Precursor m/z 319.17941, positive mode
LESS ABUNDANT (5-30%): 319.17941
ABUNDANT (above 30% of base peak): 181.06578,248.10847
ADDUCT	[M+H]+
NEUTRAL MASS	318.1732
FORMULA	C21H22N2O
SMILES	O=C(NCC#CCN1CCCC1)c1ccc(-c2ccccc2)cc1
INSTRUMENT	Orbitrap ID-X
COLLISION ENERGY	30% (normalized)
